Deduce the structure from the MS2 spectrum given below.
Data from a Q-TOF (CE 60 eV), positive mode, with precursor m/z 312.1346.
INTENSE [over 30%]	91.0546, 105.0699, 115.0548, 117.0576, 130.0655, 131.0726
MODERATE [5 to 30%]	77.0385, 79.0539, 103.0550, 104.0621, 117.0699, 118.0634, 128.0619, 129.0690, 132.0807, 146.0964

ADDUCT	[M+H]+
PRECURSOR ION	C17H18N3O3+
FORMULA	C17H17N3O3
RDBE	11
SMILES	c1ccc(C2CN(Cc3nc(-c4ccoc4)no3)CCO2)cc1
NAME	4-{[3-(furan-3-yl)-1,2,4-oxadiazol-5-yl]methyl}-2-phenylmorpholine
